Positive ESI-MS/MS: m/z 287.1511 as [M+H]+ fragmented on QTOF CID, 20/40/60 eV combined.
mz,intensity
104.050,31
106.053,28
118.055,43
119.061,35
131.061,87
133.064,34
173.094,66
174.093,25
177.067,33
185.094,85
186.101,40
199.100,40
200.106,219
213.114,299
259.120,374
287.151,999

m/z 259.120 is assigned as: C13H15N4O2+. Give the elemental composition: C15H18N4O2. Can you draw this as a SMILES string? C1CC1c1n[nH]c(-c2ccc(NCC(=O)OCC)cc2)n1. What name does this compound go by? ethyl 2-{[4-(3-cyclopropyl-1H-1,2,4-triazol-5-yl)phenyl]amino}acetate.
